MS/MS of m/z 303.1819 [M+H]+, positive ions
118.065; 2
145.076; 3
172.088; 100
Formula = C16H22N4O2
Fragments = 172.088 C10H10N3+
Smiles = CCOC1COCC1NCc1ccc(-n2cncn2)c(C)c1
Name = rac-(3R,4S)-4-ethoxy-N-{[3-methyl-4-(1H-1,2,4-triazol-1-yl)phenyl]methyl}oxolan-3-amine
Instrument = Bruker timsTOF Pro 2
Collision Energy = 20 eV
Ccs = 182.5
